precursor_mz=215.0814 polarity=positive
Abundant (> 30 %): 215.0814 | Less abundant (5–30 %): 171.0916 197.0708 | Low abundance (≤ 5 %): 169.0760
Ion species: [M+H]+. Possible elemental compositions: C12H10N2O2 (-0.5 ppm), C9H14ClF3 (+2.4 ppm), C7H11ClN6 (+3.5 ppm), C7H13F3N2S (-4.8 ppm). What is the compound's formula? C12H10N2O2. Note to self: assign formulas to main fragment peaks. 197.0708 C12H9N2O+, 171.0916 C11H11N2+. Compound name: 3-amino-2-phenylpyridine-4-carboxylic acid. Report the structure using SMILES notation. Nc1c(C(=O)O)ccnc1-c1ccccc1. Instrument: Orbitrap ID-X. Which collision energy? 20% (normalized).
